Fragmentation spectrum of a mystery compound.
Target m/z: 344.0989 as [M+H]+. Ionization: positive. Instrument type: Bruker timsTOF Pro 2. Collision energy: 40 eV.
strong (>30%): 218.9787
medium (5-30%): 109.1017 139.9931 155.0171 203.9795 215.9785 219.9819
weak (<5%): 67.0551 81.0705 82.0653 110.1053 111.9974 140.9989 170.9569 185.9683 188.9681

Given [M+H]+, one obtains M = 344.0989 - 1.0073 = 343.0916 Da.
Exam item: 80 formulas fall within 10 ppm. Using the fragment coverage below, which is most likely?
C13H15F2N5O2S +0.5 ppm, 96%
C14H19FN3O2PS -1.0 ppm, 93%
C15H21NO4S2 +1.2 ppm, 96%
C11H17F3N3O4P +2.2 ppm, 96%
C12H19F2NO6S +4.4 ppm, 96%
Rather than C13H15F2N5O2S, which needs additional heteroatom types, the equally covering C15H21NO4S2 is selected (+1.2 ppm, RDBE 6).
Peak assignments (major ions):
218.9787 C7H7O4S2+, loss of C8H15N
215.9785 C7H6NO3S2+, loss of C8H16O
203.9795 C6H6NO3S2+, loss of C9H16O
185.9683 C6H4NO2S2+, loss of C9H18O2
155.0171 C7H7O2S+, loss of C8H15NO2S
139.9931 C6H4O2S+, loss of C9H18NO2S
109.1017 C8H13+, loss of C7H9NO4S2
Structural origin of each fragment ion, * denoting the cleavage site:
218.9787 *S(=O)(=O)c1c(C)csc1C(=O)OC
215.9785 *CNS(=O)(=O)c1c(C)csc1C(*)=O
203.9795 *NS(=O)(=O)c1c(C)csc1C(*)=O
185.9683 *CNS(=O)(=O)c1c(C)csc1*
The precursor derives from methyl 3-{[2-(cyclohex-1-en-1-yl)ethyl]sulfamoyl}-4-methylthiophene-2-carboxylate (C15H21NO4S2), SMILES COC(=O)c1scc(C)c1S(=O)(=O)NCCC1=CCCCC1.
